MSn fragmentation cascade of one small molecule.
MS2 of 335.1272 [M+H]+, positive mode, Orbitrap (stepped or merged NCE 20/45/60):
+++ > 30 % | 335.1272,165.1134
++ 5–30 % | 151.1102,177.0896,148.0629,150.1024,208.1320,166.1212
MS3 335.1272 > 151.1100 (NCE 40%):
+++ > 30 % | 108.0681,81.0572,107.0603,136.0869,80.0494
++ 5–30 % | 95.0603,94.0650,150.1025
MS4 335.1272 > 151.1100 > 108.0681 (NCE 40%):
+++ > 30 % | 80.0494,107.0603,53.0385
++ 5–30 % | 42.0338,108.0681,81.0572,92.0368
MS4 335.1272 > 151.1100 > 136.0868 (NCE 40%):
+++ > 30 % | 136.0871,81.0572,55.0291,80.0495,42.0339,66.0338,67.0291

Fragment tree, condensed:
C16H20ClN4O2+ -(C8H7ClNO2)-> C8H13N3+ -(C2H5N)-> C6H8N2+
C16H20ClN4O2+ -(C8H7ClNO2)-> C8H13N3+ -(CH3)-> C7H10N3+
Q: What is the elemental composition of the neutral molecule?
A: C16H19ClN4O2
Q: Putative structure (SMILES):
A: Cc1cc(CNC(=O)COc2ccc(Cl)cc2)nc(N(C)C)n1
